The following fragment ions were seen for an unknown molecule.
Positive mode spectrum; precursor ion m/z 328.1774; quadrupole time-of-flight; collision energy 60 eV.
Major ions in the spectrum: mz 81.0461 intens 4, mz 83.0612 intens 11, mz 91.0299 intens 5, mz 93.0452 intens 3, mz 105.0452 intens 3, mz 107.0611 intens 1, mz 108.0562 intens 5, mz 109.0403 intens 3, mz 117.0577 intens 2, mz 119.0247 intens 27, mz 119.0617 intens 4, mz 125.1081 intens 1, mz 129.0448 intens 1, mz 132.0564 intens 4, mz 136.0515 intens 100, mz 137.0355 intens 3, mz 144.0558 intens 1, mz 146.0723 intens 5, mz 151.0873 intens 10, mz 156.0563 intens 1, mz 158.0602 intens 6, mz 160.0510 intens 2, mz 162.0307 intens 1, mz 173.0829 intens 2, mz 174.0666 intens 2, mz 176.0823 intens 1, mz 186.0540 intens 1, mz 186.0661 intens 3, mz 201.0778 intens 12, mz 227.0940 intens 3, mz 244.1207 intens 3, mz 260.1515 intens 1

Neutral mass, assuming [M+H]+: 328.1774 - 1.0073 = 327.1701 Da.
Formula: C17H21N5O2, +1.8 ppm, RDBE 10 (one of 30 candidates at 10 ppm).
Subformula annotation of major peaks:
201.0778 C10H9N4O+, loss of C7H13NO
151.0873 C8H11N2O+, loss of C9H11N3O
146.0723 C8H8N3+, loss of C9H14N2O2
136.0515 C6H6N3O+, loss of C11H16N2O
119.0247 C6H3N2O+, loss of C11H19N3O
108.0562 C5H6N3+, loss of C12H16N2O2
83.0612 C4H7N2+, loss of C13H15N3O2
Compound: N-(6-cyclopropaneamidopyridin-3-yl)-1-methyl-3-(propan-2-yl)-1H-pyrazole-5-carboxamide. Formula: C17H21N5O2. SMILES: CC(C)c1cc(C(=O)Nc2ccc(NC(=O)C3CC3)nc2)n(C)n1.
